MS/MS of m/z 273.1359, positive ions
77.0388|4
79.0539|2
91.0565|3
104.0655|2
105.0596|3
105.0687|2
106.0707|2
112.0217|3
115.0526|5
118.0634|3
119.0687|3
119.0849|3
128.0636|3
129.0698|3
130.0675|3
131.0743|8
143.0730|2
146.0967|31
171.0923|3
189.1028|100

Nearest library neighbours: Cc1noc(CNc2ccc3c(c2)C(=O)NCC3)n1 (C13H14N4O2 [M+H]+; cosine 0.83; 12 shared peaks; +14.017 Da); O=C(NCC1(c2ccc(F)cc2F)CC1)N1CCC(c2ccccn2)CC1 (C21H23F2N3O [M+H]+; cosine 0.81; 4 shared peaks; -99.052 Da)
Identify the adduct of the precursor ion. [M+H]+
Formula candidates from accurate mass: C9H19F3N4S (+1.4 ppm), C8H18F2N4O4 (-3.6 ppm), C6H21ClN8S (-4.5 ppm), C14H16N4O2 (+4.8 ppm), C9H14F2N8 (-8.5 ppm); 20 CHNOPSFCl formulas within 10 ppm
Which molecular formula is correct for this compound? C14H16N4O2
SMILES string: c12cc(NC(C)c3nc(C)no3)ccc1CCNC2=O
Which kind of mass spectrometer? Bruker timsTOF Pro 2
Energy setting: 20/40/60 eV combined
